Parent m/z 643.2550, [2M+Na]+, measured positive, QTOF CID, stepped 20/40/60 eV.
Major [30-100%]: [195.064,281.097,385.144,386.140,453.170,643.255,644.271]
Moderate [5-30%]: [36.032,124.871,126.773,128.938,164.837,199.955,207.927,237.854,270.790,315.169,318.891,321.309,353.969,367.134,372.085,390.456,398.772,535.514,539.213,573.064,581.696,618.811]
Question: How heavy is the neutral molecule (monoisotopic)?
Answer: 310.1317
Question: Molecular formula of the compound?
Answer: C18H18N2O3
